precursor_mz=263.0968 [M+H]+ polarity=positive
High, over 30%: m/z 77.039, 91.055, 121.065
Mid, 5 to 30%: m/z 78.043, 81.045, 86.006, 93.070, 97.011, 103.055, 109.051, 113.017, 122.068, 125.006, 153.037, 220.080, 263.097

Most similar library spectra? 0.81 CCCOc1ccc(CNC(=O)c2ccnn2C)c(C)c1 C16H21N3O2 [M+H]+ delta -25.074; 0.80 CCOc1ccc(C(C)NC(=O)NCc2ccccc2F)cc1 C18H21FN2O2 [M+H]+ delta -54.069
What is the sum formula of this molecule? C12H14N4OS
Molecular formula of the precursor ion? C12H15N4OS+
What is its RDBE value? 8
Notes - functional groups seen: thioether, benzene ring
Annotation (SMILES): c1ccccc1OCCSc1nnnn1C1CC1
Instrument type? Bruker timsTOF Pro 2
CE: 20/40/60 eV combined
CCS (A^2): 157.2
